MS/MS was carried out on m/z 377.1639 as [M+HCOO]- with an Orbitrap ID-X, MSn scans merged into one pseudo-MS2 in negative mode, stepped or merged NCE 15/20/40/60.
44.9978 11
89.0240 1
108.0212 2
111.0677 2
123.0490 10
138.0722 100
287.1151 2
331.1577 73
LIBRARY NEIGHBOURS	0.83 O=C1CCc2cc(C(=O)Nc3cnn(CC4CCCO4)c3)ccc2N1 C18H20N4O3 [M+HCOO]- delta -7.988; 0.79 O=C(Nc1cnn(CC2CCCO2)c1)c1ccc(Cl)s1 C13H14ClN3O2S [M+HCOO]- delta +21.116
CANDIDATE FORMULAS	C11H27Cl2FN6 (-0.4 ppm), C17H21FN4O2 (+2.5 ppm), C17H29FOS2 (+3.9 ppm); 19 CHNOPSFCl formulas within 5 ppm
FORMULA	C17H21FN4O2
FRAGMENTS	331.1577 C17H20FN4O2-, 138.0722 C8H9FN-, 123.0490 C7H6FN-
RDBE	9
SMILES	c1c(NC(=O)Nc2cnn(CC3CCCO3)c2)ccc(CC)c1F
